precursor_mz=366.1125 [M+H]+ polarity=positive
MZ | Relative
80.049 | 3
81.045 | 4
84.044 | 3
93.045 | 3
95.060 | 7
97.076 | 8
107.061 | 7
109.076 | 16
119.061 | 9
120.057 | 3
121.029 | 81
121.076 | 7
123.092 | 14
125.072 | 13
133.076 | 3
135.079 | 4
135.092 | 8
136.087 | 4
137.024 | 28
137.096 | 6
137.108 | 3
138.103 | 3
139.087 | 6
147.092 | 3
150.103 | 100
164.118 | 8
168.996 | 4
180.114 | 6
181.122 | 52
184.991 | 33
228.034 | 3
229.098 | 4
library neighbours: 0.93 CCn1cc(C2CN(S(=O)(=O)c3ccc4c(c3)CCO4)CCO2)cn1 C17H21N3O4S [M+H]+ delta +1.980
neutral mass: 365.1045
formula: C16H19N3O5S
smiles: CCn1cc(C2CN(S(=O)(=O)c3ccc4c(c3)OCO4)CCO2)cn1
instrument: Bruker timsTOF Pro 2
collision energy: 40 eV
ccs: 183.8
